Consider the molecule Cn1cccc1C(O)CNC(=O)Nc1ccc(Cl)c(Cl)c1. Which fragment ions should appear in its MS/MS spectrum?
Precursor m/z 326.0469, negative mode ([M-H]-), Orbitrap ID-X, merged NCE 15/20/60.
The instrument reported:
> 30 %: [165.0663 [C8H9N2O2-]]
5–30 %: [41.9980 [CNO-],159.9719 [C6H4Cl2N-]]
≤ 5 %: [115.0079,326.0458 [C14H14Cl2N3O2-]]
